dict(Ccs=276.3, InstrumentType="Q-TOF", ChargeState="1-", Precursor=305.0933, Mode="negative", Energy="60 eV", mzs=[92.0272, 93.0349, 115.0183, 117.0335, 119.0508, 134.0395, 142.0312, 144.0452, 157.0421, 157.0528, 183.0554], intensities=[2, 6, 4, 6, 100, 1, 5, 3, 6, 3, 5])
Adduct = [M-H]-
Candidate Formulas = C9H16FN6O3P (+0.1 ppm), C18H14N2O3 (+0.4 ppm), C16H11FN6 (-7.7 ppm), C10H19ClN6OS (-7.8 ppm), C14H10N8O (+9.2 ppm); 54 CHNOPSFCl formulas within 10 ppm
Formula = C18H14N2O3
Fragments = 183.0554 C11H7N2O-; 157.0421 C9H5N2O-; 119.0508 C8H7O-; 117.0335 C8H5O-; 93.0349 C6H5O-
Groups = phenol, benzene ring, furan
Smiles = Oc1ccc(CCc2nc(-c3cc4ccccc4o3)no2)cc1
